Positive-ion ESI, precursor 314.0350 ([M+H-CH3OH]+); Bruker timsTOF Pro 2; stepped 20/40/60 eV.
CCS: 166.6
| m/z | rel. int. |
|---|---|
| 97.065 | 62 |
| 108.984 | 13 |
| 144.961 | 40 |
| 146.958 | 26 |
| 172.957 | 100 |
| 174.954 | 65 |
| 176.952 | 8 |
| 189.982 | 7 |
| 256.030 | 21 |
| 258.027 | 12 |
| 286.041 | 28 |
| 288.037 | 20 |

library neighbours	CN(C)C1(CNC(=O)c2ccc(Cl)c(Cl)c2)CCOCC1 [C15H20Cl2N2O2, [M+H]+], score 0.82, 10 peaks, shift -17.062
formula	C15H17Cl2NO4
fragments	172.957 C7H3Cl2O+; 144.961 C6H3Cl2+; 97.065 C6H9O+
rdbe	7
groups	ester, amide, methoxy, benzene ring, aryl chloride
name	methyl 4-{[(2,5-dichlorophenyl)formamido]methyl}oxane-4-carboxylate
smiles	COC(=O)C1(CNC(=O)c2cc(Cl)ccc2Cl)CCOCC1
